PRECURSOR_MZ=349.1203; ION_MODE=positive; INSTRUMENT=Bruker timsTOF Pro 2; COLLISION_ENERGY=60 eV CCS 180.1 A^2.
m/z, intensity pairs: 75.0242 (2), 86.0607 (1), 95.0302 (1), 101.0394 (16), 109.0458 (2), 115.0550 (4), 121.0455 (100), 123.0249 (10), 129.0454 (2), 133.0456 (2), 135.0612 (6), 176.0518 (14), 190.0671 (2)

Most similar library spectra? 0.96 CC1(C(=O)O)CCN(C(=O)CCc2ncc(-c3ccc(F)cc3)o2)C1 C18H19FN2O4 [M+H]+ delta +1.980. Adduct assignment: [M+H]+. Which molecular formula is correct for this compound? C17H17FN2O5. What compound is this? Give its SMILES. O=C(O)C1COCCN1C(=O)CCc1ncc(-c2ccccc2F)o1.
